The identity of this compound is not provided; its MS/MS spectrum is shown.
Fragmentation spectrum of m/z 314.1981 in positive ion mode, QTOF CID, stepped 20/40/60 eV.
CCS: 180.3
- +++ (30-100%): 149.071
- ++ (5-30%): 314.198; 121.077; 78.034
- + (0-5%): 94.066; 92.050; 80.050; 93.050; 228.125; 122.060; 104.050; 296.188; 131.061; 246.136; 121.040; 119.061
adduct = [M+H]+
formula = C17H23N5O
smiles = Cc1c(NC(=O)c2cccnc2N(C)C)cnn1C1CCCC1
